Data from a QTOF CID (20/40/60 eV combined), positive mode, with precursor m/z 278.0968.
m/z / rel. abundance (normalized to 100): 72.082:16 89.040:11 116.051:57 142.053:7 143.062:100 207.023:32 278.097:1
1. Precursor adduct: [M+H]+
2. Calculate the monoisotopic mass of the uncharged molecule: 277.0885
3. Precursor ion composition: C13H16N3O2S+
4. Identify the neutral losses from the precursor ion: C4H9N (pyrrolidine) to 207.023
5. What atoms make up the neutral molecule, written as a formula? C13H15N3O2S
6. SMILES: O=S(=O)(Nc1cccc2cccnc12)N1CCCC1
7. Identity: N-(quinolin-8-yl)pyrrolidine-1-sulfonamide
